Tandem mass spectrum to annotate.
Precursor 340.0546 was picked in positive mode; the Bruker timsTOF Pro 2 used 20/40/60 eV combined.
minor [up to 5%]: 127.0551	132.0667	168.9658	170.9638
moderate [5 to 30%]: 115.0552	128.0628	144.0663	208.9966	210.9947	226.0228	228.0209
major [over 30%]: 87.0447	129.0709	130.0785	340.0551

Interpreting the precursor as [M+H]+ gives M = 340.0546 - 1.0073, i.e. 339.0473 Da.
Elemental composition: C15H18BrNO3, +0.9 ppm, RDBE 7.
Annotated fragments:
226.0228 C10H13BrN+, loss of C5H6O3
208.9966 C10H10Br+, loss of C5H9NO3
144.0663 C6H10NO3+, loss of C9H9Br
132.0667 C5H10NO3+, loss of C10H9Br
130.0785 C10H10+, loss of C5H9BrNO3
129.0709 C10H9+, loss of C5H10BrNO3
128.0628 C10H8+, loss of C5H11BrNO3
115.0552 C9H7+, loss of C6H12BrNO3
87.0447 C4H7O2+, loss of C11H12BrNO
Structural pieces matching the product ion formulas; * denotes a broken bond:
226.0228 *N1CCCC1c1cccc(Br)c1
208.9966 *CCCC(*)c1cccc(Br)c1
144.0663 *CN(*)C(=O)C1COCCO1
132.0667 *N(*)C(=O)C1COCCO1
These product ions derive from O=C(C1COCCO1)N1CCCC1c1cccc(Br)c1, molecular formula C15H18BrNO3.
